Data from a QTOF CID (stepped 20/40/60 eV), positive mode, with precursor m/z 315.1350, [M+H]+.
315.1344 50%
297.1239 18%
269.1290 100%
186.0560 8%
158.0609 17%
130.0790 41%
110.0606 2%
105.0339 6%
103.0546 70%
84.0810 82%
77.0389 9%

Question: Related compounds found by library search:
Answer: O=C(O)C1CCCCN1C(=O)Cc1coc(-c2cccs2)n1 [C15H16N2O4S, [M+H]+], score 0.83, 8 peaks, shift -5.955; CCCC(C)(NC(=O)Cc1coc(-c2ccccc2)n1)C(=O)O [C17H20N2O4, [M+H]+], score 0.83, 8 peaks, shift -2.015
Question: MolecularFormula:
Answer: C17H18N2O4
Question: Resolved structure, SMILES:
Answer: O=C(O)C1CCCCN1C(=O)Cc1coc(-c2ccccc2)n1
